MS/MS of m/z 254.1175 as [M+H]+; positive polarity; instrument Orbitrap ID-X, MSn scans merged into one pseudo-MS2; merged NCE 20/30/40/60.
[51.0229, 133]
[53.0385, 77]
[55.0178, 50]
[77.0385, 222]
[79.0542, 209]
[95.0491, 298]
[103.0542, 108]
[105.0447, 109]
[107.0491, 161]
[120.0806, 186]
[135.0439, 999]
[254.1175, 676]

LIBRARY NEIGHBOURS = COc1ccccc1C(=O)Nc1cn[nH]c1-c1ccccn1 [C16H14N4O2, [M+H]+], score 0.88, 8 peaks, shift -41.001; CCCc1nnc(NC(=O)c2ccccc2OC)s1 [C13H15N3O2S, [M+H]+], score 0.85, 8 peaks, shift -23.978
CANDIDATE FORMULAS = C16H15NO2 (-0.2 ppm), C7H17FN5O2P (-0.7 ppm), C6H13F2N7O2 (+1.4 ppm), C11H16ClN5 (+3.2 ppm), C13H16FNO3 (-4.7 ppm); 11 CHNOPSFCl formulas within 5 ppm
FORMULA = C16H15NO2
DIAGNOSTIC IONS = 77.0385 = phenyl
RDBE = 10
GROUPS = phenol, benzene ring
SMILES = c1(C2COC(c3ccc(C)cc3O)=N2)ccccc1
